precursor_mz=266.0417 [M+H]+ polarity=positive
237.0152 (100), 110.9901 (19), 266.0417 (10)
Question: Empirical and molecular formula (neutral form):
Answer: C11H11N3OS2
Question: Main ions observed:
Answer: 237.0152 C10H9N2OS2+; 110.9901 C5H3OS+
Question: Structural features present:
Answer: amide; secondary amine; thiophene; thiazole
Question: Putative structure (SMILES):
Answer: O=C(Nc1nc2c(s1)CNCC2)c1ccsc1
Question: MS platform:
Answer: Orbitrap ID-X
Question: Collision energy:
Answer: NCE 20
